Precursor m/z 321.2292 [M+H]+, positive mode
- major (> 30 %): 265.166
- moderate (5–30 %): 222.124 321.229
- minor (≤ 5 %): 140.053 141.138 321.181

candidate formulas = C10H28N10S (0.0 ppm), C17H28N4O2 (+2.2 ppm), C15H33N2O3P (-3.0 ppm), C17H36OS2 (+3.6 ppm), C12H29ClN8 (+4.8 ppm); 7 CHNOPSFCl formulas within 5 ppm
formula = C17H28N4O2
fragments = 265.166 C13H21N4O2+; 222.124 C11H16N3O2+
neutral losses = C4H8 (butene) to 265.166
rdbe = 6
smiles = CN1CC(C(=O)Nc2cc(C(C)(C)C)nn2C(C)(C)C)CC1=O
instrument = Orbitrap ID-X
collision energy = 15% (normalized)
